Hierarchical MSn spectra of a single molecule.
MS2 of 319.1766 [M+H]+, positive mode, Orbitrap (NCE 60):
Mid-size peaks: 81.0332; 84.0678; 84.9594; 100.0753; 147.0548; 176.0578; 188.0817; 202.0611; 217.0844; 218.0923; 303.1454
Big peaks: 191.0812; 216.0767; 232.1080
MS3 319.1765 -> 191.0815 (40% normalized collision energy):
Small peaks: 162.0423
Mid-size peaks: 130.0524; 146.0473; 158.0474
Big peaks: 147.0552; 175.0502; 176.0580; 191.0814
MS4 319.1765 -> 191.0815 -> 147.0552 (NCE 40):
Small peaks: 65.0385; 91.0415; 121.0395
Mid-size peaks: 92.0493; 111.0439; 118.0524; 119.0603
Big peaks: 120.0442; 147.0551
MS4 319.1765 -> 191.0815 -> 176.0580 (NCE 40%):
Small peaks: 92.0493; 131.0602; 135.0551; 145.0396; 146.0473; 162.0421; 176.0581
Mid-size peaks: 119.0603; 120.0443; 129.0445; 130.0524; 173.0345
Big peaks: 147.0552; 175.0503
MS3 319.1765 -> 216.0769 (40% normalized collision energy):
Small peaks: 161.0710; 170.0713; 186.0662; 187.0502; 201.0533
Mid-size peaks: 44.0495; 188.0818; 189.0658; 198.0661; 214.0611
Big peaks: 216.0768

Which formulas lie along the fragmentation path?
C16H23N4O3+ -(C6H12N2O)-> C10H11N2O2+ -(C2H4O)-> C8H7N2O+
C16H23N4O3+ -(C6H12N2O)-> C10H11N2O2+ -(CH3)-> C9H8N2O2+
C16H23N4O3+ -(C5H13NO)-> C11H10N3O2+
FORMULA: C16H22N4O3
SMILES: COc1cc2ncnc(N3CCN(CCO)CC3)c2cc1OC
